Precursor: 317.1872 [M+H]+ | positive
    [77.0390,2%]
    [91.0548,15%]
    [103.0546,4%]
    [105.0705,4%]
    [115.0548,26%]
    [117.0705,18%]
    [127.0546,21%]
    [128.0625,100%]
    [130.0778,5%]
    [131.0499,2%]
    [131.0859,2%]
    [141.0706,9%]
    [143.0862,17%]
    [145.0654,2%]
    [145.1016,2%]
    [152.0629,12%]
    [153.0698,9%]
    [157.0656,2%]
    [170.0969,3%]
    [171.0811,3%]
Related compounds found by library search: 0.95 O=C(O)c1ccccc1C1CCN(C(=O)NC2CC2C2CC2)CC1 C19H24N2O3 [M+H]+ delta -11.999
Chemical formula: C18H24N2O3
What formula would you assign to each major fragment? 152.0629 C12H8+; 143.0862 C11H11+; 141.0706 C11H9+; 128.0625 C10H8+; 127.0546 C10H7+; 117.0705 C9H9+; 115.0548 C9H7+; 91.0548 C7H7+
Predicted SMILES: CC1CC1CNC(=O)N1CCC(c2ccccc2C(=O)O)CC1
Which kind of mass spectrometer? Bruker timsTOF Pro 2
Which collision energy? 60 eV
CCS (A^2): 180.8
